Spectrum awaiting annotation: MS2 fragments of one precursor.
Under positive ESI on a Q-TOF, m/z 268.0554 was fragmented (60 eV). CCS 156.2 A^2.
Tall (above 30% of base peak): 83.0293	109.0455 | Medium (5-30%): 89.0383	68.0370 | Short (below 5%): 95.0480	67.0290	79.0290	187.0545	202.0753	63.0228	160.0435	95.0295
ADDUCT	[M+H]+
FRAGMENTS	109.0455 C7H6F+; 89.0383 C7H5+; 79.0290 C4H3N2+
FORMULA	C11H10FN3O2S
GROUPS	aniline nitrogen, sulfonamide, benzene ring, pyrimidine, aryl fluoride
SMILES	Cc1cc(F)cc(S(=O)(=O)Nc2ncccn2)c1
NAME	3-fluoro-5-methyl-N-(pyrimidin-2-yl)benzene-1-sulfonamide
